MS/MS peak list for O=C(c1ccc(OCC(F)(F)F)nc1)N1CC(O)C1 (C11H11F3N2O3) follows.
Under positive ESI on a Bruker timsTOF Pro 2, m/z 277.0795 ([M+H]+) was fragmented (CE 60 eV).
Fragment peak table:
strong (>30%): 93.0216
medium (5-30%): 101.0208 136.0378 176.0314 204.0279 107.0370 65.0265 66.0102
Collision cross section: 161.1
